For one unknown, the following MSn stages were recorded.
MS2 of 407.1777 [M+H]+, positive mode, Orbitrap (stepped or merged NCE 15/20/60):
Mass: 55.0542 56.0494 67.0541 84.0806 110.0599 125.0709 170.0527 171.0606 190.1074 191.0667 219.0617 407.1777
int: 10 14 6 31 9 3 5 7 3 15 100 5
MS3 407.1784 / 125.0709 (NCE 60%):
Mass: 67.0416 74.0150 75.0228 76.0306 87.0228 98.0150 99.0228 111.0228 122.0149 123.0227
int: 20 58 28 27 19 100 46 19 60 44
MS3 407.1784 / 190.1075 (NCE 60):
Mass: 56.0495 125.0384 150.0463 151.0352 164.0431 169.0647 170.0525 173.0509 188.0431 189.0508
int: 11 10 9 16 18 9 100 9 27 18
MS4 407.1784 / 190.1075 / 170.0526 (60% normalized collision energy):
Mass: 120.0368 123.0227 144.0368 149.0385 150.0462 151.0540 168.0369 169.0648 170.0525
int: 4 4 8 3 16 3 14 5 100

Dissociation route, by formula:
C21H25F2N2O4+, minus C15H16F2O3 gives C6H9N2O+
{"formula": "C21H24F2N2O4", "smiles": "O=C(NCc1ccc(Oc2ccccc2F)c(F)c1)N1CCC(OCCO)CC1"}
